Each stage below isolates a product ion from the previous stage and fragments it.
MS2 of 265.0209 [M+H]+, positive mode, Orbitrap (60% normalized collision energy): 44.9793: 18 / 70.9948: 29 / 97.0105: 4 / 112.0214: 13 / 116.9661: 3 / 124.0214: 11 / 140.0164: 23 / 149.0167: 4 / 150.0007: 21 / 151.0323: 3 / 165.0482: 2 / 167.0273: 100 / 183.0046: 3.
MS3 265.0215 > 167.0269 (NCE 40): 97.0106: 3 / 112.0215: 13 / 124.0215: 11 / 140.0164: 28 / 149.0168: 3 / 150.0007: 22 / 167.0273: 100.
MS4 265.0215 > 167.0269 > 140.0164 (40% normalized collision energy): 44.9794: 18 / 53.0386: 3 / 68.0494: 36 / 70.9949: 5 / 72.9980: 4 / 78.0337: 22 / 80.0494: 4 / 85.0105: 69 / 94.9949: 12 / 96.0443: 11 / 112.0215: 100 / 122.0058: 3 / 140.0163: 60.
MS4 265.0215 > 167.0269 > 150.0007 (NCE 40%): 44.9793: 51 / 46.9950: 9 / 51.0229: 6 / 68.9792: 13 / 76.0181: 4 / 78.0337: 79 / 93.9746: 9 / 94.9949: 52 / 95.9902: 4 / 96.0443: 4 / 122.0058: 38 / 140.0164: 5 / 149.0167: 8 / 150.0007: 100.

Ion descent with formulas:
C10H9N4OS2+ -(C3H2N2S)-> C7H7N2OS+ -(CHN)-> C6H6NOS+
C10H9N4OS2+ -(C3H2N2S)-> C7H7N2OS+ -(H3N)-> C7H4NOS+
formula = C10H8N4OS2
smiles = Cc1csc2c(=O)n(Cc3csnn3)cnc12
